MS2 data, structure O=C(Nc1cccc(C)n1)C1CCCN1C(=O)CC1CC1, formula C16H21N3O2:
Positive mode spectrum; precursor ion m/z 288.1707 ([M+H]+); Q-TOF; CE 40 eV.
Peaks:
70.0661,100% C4H8N+
109.0768,41% C6H9N2+
180.1031,22% C10H14NO2+
173.1086,12% C11H13N2+
92.0502,12% C6H6N+
135.0562,12% C7H7N2O+
152.1082,7% C9H14NO+
188.1193,4% C11H14N3+
160.0880,2% C9H10N3+
